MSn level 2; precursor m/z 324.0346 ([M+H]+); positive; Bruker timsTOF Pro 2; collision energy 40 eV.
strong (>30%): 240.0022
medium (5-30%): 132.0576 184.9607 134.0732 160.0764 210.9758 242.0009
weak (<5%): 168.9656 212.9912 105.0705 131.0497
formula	C13H14BrN3O2
smiles	Cc1nnc(CN2CCOc3ccc(Br)cc3C2)o1
